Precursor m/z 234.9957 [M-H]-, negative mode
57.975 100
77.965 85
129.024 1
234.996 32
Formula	C5H8N4O3S2
Fragments	77.965 NO2S-
Class	Organoheterocyclic compounds > Azoles > Thiadiazoles
Smiles	c1(S(N)(=O)=O)nn(C)c(=NC(C)=O)s1
Name	methazolamide
Instrument	Orbitrap ID-X
Collision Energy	NCE 20%
